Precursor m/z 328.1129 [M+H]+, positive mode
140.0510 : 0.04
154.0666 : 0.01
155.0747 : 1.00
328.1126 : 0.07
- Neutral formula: C14H18FN3O3S
- What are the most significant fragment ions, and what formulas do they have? 140.0510 C7H7FNO+
- Groups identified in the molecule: methoxy; aniline nitrogen; sulfonamide; benzene ring; imidazole; aryl fluoride
- In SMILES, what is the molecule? c1(F)ccc(N(C)S(=O)(=O)c2cn(C(C)C)cn2)c(OC)c1
- MS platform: Bruker timsTOF Pro 2
- Collision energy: 20 eV
- CCS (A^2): 172.9
